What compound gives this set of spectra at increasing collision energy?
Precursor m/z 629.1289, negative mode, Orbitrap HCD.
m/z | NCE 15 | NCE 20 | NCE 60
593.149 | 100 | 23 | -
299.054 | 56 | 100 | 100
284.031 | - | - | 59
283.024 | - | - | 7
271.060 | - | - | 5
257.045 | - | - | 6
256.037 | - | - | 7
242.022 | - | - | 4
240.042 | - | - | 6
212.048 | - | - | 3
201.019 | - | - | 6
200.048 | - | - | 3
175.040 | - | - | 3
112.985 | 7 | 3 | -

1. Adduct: [M+Cl]-
2. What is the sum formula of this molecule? C27H30O15
3. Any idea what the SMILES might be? COc1cc(OC2OC(COC3OCC(O)(CO)C3O)C(O)C(O)C2O)c2c(-c3ccc(O)c(O)c3)cc(=O)oc2c1
